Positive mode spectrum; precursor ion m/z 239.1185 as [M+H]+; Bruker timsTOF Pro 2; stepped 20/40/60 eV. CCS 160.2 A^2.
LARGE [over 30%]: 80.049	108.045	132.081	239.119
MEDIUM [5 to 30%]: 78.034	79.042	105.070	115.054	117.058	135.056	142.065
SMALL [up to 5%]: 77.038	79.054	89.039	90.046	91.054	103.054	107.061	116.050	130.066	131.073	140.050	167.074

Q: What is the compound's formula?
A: C15H14N2O
Q: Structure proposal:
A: O=C(c1cccnc1)N1CCc2ccccc2C1
Q: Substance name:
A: 2-(pyridine-3-carbonyl)-1,2,3,4-tetrahydroisoquinoline
